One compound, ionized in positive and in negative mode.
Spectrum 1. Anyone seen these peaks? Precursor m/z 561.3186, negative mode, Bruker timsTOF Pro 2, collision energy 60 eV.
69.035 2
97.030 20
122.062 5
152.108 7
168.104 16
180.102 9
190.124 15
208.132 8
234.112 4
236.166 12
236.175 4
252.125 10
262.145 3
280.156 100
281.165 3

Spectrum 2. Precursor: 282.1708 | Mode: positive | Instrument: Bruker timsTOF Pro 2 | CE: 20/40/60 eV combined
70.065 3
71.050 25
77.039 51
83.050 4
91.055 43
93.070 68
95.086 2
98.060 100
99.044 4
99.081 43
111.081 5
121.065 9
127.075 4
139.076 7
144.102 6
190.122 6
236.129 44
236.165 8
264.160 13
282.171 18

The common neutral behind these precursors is 281.1629 from 561.3186 as [2M-H]-; 281.1635 from 282.1708 as [M+H]+.
Formula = C15H23NO4
Fragments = from the [M+H]+ precursor, 236.129 C13H18NO3+; 99.081 C6H11O+; 98.060 C5H8NO+; 93.070 C7H9+; 77.039 C6H5+
Smiles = CCOC1(C(=O)NC2CC3CC(C(=O)O)CC32)CCC1
Name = rac-(1R,5R,6S)-6-(1-ethoxycyclobutaneamido)bicyclo[3.2.0]heptane-3-carboxylic acid
